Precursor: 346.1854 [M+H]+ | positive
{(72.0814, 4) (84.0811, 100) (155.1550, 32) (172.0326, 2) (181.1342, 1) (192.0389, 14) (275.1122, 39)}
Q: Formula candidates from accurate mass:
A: C15H22F3N5O (+1.4 ppm), C16H27NO7 (-1.8 ppm), C15H30F3NS2 (+2.7 ppm), C16H31Cl2F2N (-5.9 ppm), C10H25F2N7O2S (+6.6 ppm); 39 CHNOPSFCl formulas within 10 ppm
Q: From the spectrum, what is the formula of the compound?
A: C15H22F3N5O
Q: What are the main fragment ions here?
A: 275.1122 C11H14F3N4O+, 192.0389 C6H5F3N3O+, 155.1550 C9H19N2+, 84.0811 C5H10N+, 72.0814 C4H10N+
Q: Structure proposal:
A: O=C(Nc1ccn(CC(F)(F)F)n1)N1CCCC1CN1CCCC1
Q: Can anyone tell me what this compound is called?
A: 2-[(pyrrolidin-1-yl)methyl]-N-[1-(2,2,2-trifluoroethyl)-1H-pyrazol-3-yl]pyrrolidine-1-carboxamide
Q: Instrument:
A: Bruker timsTOF Pro 2
Q: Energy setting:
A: 40 eV
Q: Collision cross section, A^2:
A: 181.3
